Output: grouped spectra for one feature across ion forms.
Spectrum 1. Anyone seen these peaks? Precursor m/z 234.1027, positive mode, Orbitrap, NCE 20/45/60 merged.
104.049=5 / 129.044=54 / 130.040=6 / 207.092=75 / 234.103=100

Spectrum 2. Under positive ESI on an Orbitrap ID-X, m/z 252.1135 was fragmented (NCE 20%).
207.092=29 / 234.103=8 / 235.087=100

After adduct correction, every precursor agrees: 251.1060 from 234.1027 as [M+H-H2O]+; 251.1062 from 252.1135 as [M+H]+.
Molecular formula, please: C15H13N3O
Assign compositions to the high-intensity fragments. from the [M+H]+ precursor, 235.087 C15H11N2O+, 234.103 C15H12N3+, 207.092 C14H11N2+
Annotation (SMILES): NC1N=C(c2ccccc2)c2ccccc2NC1=O
